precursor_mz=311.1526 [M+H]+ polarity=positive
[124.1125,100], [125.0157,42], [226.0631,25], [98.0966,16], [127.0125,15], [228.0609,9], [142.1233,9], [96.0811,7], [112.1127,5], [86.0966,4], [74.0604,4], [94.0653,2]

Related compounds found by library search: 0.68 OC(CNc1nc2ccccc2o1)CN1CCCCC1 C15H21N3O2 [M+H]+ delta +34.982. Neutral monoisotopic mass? 310.1448. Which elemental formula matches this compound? C16H23ClN2O2. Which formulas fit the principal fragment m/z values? 226.0631 C11H13ClNO2+, 125.0157 C7H6Cl+, 124.1125 C8H14N+. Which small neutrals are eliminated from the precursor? C5H11N (piperidine) to 226.0631. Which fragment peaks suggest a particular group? 125.0157 = chlorobenzyl. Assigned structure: O=C(Cc1cccc(Cl)c1)NCC(O)CN1CCCCC1. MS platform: Bruker timsTOF Pro 2. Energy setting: 40 eV. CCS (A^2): 170.9.
